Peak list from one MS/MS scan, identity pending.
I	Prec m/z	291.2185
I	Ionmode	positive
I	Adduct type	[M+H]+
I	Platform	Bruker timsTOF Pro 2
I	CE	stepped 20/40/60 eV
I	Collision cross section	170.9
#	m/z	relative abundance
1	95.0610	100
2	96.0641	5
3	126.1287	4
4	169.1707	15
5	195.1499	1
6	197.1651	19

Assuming [M+H]+, subtracting the adduct gives 291.2185 - 1.0073 = 290.2112 Da for the neutral.
10 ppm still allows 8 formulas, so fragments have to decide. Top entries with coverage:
C16H26N4O +1.9 ppm, 97%
C13H27FN4O2 -2.0 ppm, 26%
C14H31N2O2P -3.8 ppm, 26%
C9H23FN10 +7.3 ppm, 86%
C13H30N4OS -9.7 ppm, 26%
C16H26N4O accounts for m/z 169.1707 as C10H21N2+, something the runner-up C9H23FN10 cannot do.
C16H26N4O (+1.9 ppm, RDBE 6) gives the best fit to the product ions.
My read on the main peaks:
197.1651 C11H21N2O+, loss of C5H6N2
169.1707 C10H21N2+, loss of C6H6N2O
126.1287 C8H16N+, loss of C8H11N3O
95.0610 C5H7N2+, loss of C11H20N2O
Candidate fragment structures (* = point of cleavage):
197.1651 *N1CCNC(=O)C1CC1CCCCC1
95.0610 *Cc1c[nH]nc1C
Record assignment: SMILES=Cc1n[nH]cc1CN1CCNC(=O)C1CC1CCCCC1; formula=C16H26N4O
